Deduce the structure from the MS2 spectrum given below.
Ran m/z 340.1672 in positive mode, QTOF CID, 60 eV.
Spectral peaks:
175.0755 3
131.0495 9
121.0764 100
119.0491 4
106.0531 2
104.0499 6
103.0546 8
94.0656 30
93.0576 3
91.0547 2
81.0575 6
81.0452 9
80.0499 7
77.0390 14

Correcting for [M+H]+, the parent compound comes out at 340.1672 - 1.0073 = 339.1599 Da.
43 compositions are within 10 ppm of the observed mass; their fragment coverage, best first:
C16H22FN3O4 +1.4 ppm, 100%
C12H21N9OS +2.8 ppm, 100%
C19H21N3O3 +4.8 ppm, 100%
Coverage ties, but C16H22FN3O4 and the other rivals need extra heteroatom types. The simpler C19H21N3O3 is right (+4.8 ppm; RDBE 11).
Annotated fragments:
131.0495 C9H7O+, loss of C10H15N3O2
121.0764 C7H9N2+, loss of C12H13NO3
94.0656 C6H8N+, loss of C13H14N2O3
81.0452 C4H5N2+, loss of C15H17NO3
77.0390 C6H5+, loss of C13H17N3O3; phenyl
Fragments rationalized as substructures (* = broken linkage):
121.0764 *C1CCc2cn[nH]c2C1
The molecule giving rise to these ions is O=C(NC1CCc2cn[nH]c2C1)C1CC1c1ccc2c(c1)OCCO2 (C19H21N3O3).
